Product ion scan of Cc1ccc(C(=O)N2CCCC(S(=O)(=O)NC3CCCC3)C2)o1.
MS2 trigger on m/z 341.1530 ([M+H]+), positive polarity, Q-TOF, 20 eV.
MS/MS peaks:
109.029;27|191.049;16|192.103;85|256.065;100|258.062;7
273.091;13|341.153;42
